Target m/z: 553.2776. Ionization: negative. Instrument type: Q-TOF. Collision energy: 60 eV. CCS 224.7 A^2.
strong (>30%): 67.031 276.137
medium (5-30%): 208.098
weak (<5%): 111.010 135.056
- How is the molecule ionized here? [2M-H]-
- Write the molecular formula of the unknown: C14H19N3O3
- Output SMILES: CC1CCN(C(=O)C2CC2C(=O)O)CC1n1ccnc1
